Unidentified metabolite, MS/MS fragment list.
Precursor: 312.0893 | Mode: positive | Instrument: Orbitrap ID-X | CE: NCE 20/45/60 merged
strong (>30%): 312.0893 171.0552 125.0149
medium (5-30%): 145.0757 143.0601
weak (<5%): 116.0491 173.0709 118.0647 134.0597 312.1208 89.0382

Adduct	[M+H]+
Precursor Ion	C17H15ClN3O+
Fragments	171.0552 C10H7N2O+; 145.0757 C9H9N2+; 143.0601 C9H7N2+; 125.0149 C7H6Cl+; 116.0491 C8H6N+
Formula	C17H14ClN3O
Rdbe	12
Smiles	O=C(NCc1cccc(Cl)c1)c1cccn1-c1cccnc1
Name	N-[(3-CHLOROPHENYL)METHYL]-1-(PYRIDIN-3-YL)-1H-PYRROLE-2-CARBOXAMIDE
